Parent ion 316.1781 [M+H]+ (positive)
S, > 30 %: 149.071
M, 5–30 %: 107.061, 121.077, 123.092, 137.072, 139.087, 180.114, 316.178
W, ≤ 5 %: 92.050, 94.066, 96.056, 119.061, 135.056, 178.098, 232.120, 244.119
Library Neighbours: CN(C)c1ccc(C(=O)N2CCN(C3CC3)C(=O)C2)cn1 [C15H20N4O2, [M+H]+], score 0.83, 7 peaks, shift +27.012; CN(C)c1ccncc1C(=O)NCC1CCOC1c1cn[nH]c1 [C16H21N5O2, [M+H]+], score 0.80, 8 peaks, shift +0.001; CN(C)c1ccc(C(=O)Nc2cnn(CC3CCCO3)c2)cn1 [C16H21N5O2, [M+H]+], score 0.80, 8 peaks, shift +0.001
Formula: C16H21N5O2
Groups: amide; pyridine; pyrazole
Smiles: CN(C)c1ccncc1C(=O)Nc1cnn(CC2CCCO2)c1
Instrument: Bruker timsTOF Pro 2
Collision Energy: 40 eV
Ccs: 173.1
